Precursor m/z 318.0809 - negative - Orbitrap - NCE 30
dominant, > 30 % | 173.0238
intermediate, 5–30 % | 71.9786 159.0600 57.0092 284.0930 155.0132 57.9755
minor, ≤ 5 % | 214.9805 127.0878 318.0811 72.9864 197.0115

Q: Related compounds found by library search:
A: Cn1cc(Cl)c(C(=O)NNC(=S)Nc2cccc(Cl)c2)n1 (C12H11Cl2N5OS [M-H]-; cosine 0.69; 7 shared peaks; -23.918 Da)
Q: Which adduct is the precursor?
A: [M-H]-
Q: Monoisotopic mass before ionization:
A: 319.0870
Q: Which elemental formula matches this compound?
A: C11H18ClN5O2S
Q: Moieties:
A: amide; pyrazole; aryl chloride
Q: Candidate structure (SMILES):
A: CCOCCCNC(=S)NNC(=O)c1nn(C)cc1Cl
